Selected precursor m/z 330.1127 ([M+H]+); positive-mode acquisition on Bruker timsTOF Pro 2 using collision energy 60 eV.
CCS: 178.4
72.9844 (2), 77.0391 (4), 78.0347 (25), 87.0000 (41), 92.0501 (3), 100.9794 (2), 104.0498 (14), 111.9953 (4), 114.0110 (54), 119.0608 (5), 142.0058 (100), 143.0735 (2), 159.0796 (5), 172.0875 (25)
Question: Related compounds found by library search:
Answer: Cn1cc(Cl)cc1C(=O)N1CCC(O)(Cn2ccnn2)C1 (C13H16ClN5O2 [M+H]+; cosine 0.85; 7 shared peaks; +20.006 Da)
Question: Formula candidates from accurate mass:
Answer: C18H16FNO4 (-2.8 ppm), C16H16ClN5O (+3.3 ppm), C12H20N5O2PS (-6.4 ppm), C10H23N3O5S2 (-7.6 ppm); 62 CHNOPSFCl formulas within 10 ppm
Question: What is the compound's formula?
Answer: C16H16ClN5O
Question: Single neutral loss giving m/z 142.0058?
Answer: C10H12N4
Question: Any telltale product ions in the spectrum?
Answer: 77.0391 = phenyl
Question: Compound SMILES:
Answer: c1(-c2n[nH]c(CCNC(=O)c3cc(Cl)cn3C)n2)ccccc1
